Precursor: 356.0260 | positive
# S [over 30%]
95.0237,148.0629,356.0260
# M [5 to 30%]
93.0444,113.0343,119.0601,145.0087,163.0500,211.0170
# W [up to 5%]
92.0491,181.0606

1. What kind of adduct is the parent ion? [M+H]+
2. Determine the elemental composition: C14H11ClFN3O3S
3. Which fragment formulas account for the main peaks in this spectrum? 211.0170 C8H7N2O3S+, 119.0601 C7H7N2+, 92.0491 C6H6N+
4. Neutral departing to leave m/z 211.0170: C6H5ClFN
5. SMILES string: Cc1oc(-c2ccn[nH]2)cc1S(=O)(=O)Nc1ccc(F)c(Cl)c1
6. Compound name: N-(3-CHLORO-4-FLUOROPHENYL)-2-METHYL-5-(1H-PYRAZOL-5-YL)FURAN-3-SULFONAMIDE
7. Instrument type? Orbitrap ID-X
8. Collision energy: NCE 20/45/60 merged
